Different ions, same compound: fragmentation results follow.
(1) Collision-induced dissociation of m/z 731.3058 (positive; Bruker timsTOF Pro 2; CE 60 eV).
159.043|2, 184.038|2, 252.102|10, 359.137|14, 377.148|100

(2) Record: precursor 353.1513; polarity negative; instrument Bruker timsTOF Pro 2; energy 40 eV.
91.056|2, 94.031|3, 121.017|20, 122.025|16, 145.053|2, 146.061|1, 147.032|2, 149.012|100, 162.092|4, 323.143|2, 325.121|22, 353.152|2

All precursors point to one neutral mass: 354.1583 from 731.3058 as [2M+Na]+, 354.1586 from 353.1513 as [M-H]-.
Formula	C20H22N2O4
Fragments	from the [2M+Na]+ precursor, 377.148 C20H22N2NaO4+; 359.137 C20H20N2NaO3+
Name	N-(2,3-dihydro-1,4-benzodioxin-6-yl)-2-[N-ethyl-1-(3-methylphenyl)formamido]acetamide
Smiles	CCN(CC(=O)Nc1ccc2c(c1)OCCO2)C(=O)c1cccc(C)c1
